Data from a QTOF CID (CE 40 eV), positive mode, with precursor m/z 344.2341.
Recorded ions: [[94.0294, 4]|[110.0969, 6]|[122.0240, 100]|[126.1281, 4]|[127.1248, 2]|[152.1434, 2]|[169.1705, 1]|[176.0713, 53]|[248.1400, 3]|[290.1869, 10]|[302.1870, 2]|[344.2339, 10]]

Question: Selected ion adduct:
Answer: [M+H]+
Question: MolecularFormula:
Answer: C20H29N3O2
Question: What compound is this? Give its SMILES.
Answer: CC(C)N1C2CCC1CN(C(=O)c1ccc(OCC3CC3)nc1)CC2
